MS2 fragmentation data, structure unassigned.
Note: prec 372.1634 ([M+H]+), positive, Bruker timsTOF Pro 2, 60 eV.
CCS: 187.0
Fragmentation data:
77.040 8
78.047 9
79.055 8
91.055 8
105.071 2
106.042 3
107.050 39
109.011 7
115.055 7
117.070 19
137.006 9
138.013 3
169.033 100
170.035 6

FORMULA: C21H25NO3S
GROUPS: amide; benzene ring; pyrrolidine
SMILES: CC1CC(c2ccccc2)C(C)N1C(=O)Cc1ccccc1S(C)(=O)=O
